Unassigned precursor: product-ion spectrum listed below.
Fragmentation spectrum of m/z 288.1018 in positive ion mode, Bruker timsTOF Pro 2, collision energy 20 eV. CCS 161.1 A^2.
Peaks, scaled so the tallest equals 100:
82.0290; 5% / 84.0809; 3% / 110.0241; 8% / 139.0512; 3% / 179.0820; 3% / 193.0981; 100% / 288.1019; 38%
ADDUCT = [M+H]+
FORMULA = C11H17N3O4S
SMILES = Cc1cc(C(=O)N2CCCC(NS(C)(=O)=O)C2)on1
